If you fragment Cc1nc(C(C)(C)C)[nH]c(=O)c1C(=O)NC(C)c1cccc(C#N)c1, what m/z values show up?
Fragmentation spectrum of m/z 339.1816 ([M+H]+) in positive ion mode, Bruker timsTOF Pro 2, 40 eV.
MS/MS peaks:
• 84.081,11
• 103.055,7 (C8H7+)
• 110.024,9
• 125.108,21 (C7H13N2+)
• 130.066,21 (C9H8N+)
• 192.114,5 (C10H14N3O+)
• 193.098,100 (C10H13N2O2+)
